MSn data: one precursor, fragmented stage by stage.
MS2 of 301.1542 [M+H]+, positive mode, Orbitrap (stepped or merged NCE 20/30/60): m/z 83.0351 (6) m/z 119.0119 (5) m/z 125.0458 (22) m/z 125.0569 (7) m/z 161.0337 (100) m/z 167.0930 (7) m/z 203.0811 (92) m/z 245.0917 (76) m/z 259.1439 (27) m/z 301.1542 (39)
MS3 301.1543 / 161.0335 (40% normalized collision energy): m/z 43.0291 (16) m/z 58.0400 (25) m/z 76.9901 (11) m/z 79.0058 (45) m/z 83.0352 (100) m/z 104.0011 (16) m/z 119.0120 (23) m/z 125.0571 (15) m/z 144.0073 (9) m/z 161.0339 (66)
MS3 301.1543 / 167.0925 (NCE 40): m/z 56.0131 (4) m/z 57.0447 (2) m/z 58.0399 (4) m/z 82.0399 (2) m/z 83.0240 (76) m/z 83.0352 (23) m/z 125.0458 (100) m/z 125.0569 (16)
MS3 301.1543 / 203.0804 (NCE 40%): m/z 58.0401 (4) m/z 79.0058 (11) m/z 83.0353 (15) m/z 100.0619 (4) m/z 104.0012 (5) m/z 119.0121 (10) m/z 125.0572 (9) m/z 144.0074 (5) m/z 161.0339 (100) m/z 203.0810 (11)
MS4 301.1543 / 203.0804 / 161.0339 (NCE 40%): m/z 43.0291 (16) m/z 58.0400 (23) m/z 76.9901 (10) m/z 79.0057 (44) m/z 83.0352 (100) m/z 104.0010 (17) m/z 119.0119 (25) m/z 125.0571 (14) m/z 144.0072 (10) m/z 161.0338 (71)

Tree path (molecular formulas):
C12H22ClN6O+, minus C6H10O gives C6H12ClN6+, minus C3H6 gives C3H6ClN6+
1. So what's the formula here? C12H21ClN6O
2. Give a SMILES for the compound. CCCCN(NC(C)=O)c1nc(Cl)nc(NC(C)C)n1
3. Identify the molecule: Acetic acid N'-butyl-N'-(4-chloro-6-isopropylamino-[1,3,5]triazin-2-yl)-hydrazide
